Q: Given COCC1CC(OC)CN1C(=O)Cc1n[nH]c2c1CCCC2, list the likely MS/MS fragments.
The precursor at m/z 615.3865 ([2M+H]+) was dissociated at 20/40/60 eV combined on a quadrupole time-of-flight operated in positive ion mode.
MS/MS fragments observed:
82.0655 = 2 <C5H8N+>,
114.0912 = 13 <C6H12NO+>,
135.0928 = 9 <C8H11N2+>,
146.1176 = 26 <C7H16NO2+>,
308.1975 = 100 <C16H26N3O3+>
